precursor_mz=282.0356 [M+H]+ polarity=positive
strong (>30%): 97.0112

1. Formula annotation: C13H12ClNO2S
2. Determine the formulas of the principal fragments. 97.0112 C5H5S+
3. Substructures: ester; methoxy; aniline nitrogen; benzene ring; thiophene; aryl chloride
4. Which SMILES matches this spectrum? COC(=O)c1ccc(NCc2ccsc2)cc1Cl
5. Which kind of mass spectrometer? Bruker timsTOF Pro 2
6. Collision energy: 60 eV
7. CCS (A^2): 161.0
